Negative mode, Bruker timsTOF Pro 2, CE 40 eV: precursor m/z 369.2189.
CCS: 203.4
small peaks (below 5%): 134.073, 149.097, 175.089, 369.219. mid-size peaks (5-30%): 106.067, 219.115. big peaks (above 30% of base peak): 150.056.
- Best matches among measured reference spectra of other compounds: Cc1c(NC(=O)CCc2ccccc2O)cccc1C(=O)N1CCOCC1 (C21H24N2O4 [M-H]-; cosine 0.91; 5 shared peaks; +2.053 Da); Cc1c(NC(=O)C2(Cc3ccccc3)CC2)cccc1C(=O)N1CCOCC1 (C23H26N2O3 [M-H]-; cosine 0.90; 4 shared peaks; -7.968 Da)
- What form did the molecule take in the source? [M-H]-
- Monoisotopic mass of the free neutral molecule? 370.2256
- Neutral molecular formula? C22H30N2O3
- Which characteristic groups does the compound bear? amide; benzene ring; morpholine
- Translate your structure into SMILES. CC(C)=CC1C(C(=O)Nc2cccc(C(=O)N3CCOCC3)c2C)C1(C)C
